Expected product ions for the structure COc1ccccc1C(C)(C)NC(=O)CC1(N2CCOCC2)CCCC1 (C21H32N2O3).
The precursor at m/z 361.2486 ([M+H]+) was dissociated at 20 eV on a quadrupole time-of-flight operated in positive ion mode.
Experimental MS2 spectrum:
126.0921 : 5 / 149.0966 : 17 / 154.1235 : 100 / 213.1605 : 6 / 361.2492 : 51
Collision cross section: 187.0
